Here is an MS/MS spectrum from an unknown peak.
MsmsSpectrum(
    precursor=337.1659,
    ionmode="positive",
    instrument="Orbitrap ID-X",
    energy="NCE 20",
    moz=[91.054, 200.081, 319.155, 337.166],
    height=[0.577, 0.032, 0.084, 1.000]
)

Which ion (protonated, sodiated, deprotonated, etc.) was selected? [M+H]+
Provide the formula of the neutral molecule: C19H20N4O2
Identify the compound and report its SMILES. O=C(Nc1ccn(Cc2ccccc2)n1)c1noc2c1CCCCC2
